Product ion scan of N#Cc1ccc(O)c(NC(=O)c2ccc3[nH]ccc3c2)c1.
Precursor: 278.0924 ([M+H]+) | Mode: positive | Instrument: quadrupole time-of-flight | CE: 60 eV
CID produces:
144.045 7 C9H6NO+
118.065 9 C8H8N+
116.050 100 C8H6N+
105.045 34 C6H5N2+
91.055 19
89.039 36
78.034 5 C5H4N+
